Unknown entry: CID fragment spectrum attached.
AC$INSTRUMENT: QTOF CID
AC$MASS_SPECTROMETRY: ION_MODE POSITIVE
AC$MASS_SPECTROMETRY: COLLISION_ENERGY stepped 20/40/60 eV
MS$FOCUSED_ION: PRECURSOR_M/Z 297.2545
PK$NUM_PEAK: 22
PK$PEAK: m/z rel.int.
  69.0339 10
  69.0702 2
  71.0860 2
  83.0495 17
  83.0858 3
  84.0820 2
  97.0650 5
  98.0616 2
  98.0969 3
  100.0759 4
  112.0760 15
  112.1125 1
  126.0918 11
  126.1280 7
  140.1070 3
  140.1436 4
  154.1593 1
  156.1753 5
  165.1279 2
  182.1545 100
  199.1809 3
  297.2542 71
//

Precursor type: [M+H]+
Molecular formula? C17H32N2O2
Structure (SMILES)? CC1COCCC1NC(=O)N1CCC(C)(C)CC(C)(C)C1
Compound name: 3,3,5,5-tetramethyl-N-(3-methyloxan-4-yl)azepane-1-carboxamide
